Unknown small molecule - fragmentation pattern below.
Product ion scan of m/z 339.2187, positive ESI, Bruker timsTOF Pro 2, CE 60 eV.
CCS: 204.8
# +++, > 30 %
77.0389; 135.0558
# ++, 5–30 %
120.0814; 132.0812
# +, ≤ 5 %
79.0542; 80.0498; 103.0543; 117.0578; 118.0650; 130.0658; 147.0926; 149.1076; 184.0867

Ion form [M+H]+; neutral M computed as 339.2187 - 1.0073 = 338.2114.
Mass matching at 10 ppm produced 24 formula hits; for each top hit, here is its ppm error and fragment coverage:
C17H27FN4O2 -1.1 ppm, 99%
C20H26N4O +2.3 ppm, 100%
C18H31N2O2P -2.6 ppm, 99%
Fragment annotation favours C20H26N4O, with a +2.3 ppm error and RDBE of 10.
Key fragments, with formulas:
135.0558 C7H7N2O+, loss of C13H20N2
132.0812 C9H10N+, loss of C11H17N3O
120.0814 C8H10N+, loss of C12H17N3O
117.0578 C8H7N+, loss of C12H20N3O
103.0543 C8H7+, loss of C12H20N4O
77.0389 C6H5+, loss of C14H22N4O; phenyl
In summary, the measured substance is CC(C)(C)n1nc(C(=O)Nc2ccc3c(c2)CNCC3)cc1C1CC1, of composition C20H26N4O.
